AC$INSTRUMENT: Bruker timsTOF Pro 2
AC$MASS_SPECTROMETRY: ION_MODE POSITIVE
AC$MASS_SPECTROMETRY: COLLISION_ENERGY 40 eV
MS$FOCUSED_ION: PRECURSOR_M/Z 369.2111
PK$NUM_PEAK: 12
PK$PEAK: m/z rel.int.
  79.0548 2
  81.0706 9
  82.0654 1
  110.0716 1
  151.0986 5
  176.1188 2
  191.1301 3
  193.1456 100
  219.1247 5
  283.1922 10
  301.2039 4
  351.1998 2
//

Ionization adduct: [M+H]+. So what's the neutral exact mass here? 368.2024. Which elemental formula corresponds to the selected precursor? C18H27F2N4O2+. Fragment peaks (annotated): 283.1922 C17H23N4+, 81.0706 C6H9+. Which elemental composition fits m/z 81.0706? C6H9+. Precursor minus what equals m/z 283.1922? CH4F2O2. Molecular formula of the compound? C18H26F2N4O2. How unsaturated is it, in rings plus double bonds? 7. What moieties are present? amide; piperidine. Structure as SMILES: O=C(C1CCC(OC(F)F)CC1)N1CCC(c2nncn2C2CC2)CC1.
